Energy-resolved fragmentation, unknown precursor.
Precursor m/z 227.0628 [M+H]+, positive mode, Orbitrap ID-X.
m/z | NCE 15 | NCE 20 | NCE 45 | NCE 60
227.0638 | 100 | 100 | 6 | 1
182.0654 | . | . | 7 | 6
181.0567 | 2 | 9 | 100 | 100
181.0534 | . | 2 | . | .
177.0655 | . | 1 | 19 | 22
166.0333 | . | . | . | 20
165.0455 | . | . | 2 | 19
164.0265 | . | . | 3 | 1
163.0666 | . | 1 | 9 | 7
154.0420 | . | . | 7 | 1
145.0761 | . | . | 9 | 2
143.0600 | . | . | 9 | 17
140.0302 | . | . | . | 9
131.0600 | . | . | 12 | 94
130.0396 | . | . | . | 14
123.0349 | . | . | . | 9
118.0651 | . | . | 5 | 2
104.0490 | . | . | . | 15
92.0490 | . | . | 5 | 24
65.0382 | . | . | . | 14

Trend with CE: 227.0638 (C10H9F2N2O2+) dominant early, 181.0567 (C9H7F2N2+) dominant late.
{"fragments": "181.0567 C9H7F2N2+; 166.0333 C8H4F2N2+; 165.0455 C8H6FN2O+; 143.0600 C9H7N2+; 131.0600 C8H7N2+", "formula": "C10H8F2N2O2", "smiles": "Cn1c(C(F)(F)C(=O)O)nc2ccccc21"}
